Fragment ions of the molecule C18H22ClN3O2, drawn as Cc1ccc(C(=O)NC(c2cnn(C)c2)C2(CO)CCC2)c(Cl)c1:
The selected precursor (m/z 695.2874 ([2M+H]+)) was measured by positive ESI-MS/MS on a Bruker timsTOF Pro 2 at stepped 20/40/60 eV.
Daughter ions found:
95.0608 = 0.07 "C5H7N2+"
149.1079 = 0.09 "C9H13N2+"
153.0105 = 0.09 "C8H6ClO+"
161.1078 = 0.30 "C10H13N2+"
179.1184 = 0.42 "C10H15N2O+"
266.0953 = 0.07 "C14H17ClNO2+"
348.1472 = 1.00 "C18H23ClN3O2+"
